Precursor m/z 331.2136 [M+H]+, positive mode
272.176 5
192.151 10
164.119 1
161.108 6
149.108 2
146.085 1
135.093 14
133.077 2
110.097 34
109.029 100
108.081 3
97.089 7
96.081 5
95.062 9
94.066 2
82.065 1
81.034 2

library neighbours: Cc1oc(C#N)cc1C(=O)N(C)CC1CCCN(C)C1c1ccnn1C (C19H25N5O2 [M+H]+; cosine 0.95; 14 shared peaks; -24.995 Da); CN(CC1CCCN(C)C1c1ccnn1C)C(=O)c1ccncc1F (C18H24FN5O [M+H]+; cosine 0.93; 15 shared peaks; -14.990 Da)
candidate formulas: C18H26N4O2 (+2.3 ppm), C17H31ClN2O2 (-3.3 ppm), C17H30O6 (+6.3 ppm), C15H30N4O2S (-7.9 ppm); 20 CHNOPSFCl formulas within 10 ppm
formula: C18H26N4O2
precursor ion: C18H27N4O2+
fragments: 135.093 C8H11N2+, 110.097 C7H12N+, 109.029 C6H5O2+
smiles: Cc1cc(C(=O)N(C)CC2CCCN(C)C2c2ccnn2C)co1
instrument: Bruker timsTOF Pro 2
collision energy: 40 eV
ccs: 181.7
